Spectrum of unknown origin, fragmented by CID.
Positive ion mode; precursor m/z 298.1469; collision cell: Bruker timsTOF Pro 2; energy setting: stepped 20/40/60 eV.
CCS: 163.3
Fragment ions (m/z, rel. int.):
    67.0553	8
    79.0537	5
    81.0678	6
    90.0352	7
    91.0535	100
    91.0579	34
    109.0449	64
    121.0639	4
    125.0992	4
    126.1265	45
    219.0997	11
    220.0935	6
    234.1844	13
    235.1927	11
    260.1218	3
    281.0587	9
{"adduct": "[M+H]+", "formula": "C15H23NO3S", "smiles": "O=S(=O)(Cc1ccccc1)NCC1(CCO)CCCC1"}
